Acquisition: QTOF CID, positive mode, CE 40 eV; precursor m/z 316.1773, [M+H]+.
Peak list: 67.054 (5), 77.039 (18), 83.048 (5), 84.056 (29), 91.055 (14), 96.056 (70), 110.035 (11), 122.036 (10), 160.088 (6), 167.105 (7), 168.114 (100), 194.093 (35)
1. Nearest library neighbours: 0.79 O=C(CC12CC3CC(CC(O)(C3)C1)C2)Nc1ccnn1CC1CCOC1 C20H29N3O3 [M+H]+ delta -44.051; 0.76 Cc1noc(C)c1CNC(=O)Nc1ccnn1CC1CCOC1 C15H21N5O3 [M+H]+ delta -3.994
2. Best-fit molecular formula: C16H21N5O2
3. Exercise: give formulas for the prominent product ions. 194.093 C9H12N3O2+, 168.114 C8H14N3O+, 122.036 C5H4N3O+, 110.035 C4H4N3O+, 96.056 C4H6N3+, 91.055 C7H7+, 84.056 C3H6N3+, 77.039 C6H5+
4. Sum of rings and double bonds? 9
5. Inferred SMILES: C#CCCC1(CCC(=O)Nc2ccnn2CC2CCOC2)N=N1
